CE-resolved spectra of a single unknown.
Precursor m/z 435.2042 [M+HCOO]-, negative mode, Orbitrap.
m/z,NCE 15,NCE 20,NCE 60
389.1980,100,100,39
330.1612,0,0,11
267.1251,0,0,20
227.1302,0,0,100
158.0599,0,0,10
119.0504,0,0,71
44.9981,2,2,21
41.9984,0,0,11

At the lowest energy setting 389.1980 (C23H25N4O2-) is the base peak; at the highest, 227.1302 (C13H15N4-) is.
Question: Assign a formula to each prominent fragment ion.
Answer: 389.1980 C23H25N4O2-; 330.1612 C21H20N3O-; 267.1251 C15H15N4O-; 227.1302 C13H15N4-; 158.0599 C8H6N4-; 119.0504 C8H7O-; 41.9984 CNO-
Question: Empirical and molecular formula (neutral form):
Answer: C23H26N4O2
Question: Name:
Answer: 3-(4-METHOXYPHENYL)-N-[4-(PIPERIDIN-1-YL)QUINAZOLIN-6-YL]PROPANAMIDE
Question: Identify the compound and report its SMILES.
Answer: c1(OC)ccc(CCC(=O)Nc2ccc3ncnc(N4CCCCC4)c3c2)cc1
